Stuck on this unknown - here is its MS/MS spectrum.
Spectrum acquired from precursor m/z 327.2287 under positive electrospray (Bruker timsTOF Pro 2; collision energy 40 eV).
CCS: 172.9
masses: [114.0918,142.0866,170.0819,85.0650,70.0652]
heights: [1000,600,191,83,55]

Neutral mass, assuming [M+H]+: 327.2287 - 1.0073 = 326.2214 Da.
Considering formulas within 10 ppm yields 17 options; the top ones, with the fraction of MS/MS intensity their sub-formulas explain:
C18H26N6 -1.4 ppm, 69%
C17H30N2O4 +2.7 ppm, 100%
C15H27FN6O -4.9 ppm, 100%
Fragment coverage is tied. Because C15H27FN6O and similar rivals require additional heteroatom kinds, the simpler C17H30N2O4 is chosen (+2.7 ppm; RDBE 4).
Identify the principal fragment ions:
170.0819 C8H12NO3+, loss of C9H19NO
142.0866 C7H12NO2+, loss of C10H19NO2
114.0918 C6H12NO+, loss of C11H19NO3
85.0650 C5H9O+, loss of C12H22N2O3
70.0652 C4H8N+, loss of C13H23NO4
Structural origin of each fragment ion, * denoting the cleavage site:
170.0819 *C(=O)CN1CCCCC(O)C1=O
142.0866 *CN1CCCCC(O)C1=O
Candidate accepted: N1(CC(=O)NCCC2CCC(OC)CC2)CCCCC(O)C1=O, C17H30N2O4.
